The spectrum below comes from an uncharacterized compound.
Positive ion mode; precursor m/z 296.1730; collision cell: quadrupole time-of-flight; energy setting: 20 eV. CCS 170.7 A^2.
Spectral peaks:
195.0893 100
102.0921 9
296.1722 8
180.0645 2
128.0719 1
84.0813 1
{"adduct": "[M+H]+", "formula": "C13H21N5O3", "smiles": "CCC1(O)CN(C(=O)Nc2c(OC)ncnc2N(C)C)C1", "name": "N-[4-(dimethylamino)-6-methoxypyrimidin-5-yl]-3-ethyl-3-hydroxyazetidine-1-carboxamide"}
